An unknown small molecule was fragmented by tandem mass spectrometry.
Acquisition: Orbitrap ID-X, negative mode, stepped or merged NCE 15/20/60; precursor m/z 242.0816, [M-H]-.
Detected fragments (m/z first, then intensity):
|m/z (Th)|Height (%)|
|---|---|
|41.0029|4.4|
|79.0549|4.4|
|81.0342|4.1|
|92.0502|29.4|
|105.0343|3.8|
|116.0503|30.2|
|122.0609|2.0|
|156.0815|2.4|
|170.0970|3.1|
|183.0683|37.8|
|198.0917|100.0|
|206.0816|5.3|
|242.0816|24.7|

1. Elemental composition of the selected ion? C14H12NO3-
2. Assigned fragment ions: 198.0917 C13H12NO-; 183.0683 C12H9NO-; 170.0970 C12H12N-; 116.0503 C8H6N-; 105.0343 C7H5O-; 92.0502 C6H6N-; 79.0549 C6H7-
3. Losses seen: CO2 (carbon dioxide) to 198.0917
4. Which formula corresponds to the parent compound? C14H13NO3
5. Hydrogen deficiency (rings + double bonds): 9
6. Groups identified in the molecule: carboxylic acid; benzene ring; pyridine
7. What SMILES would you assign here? Cc1cc(=O)n(-c2ccccc2)c(C)c1C(=O)O
8. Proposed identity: 2,4-dimethyl-6-oxo-1-phenyl-1,6-dihydropyridine-3-carboxylic acid
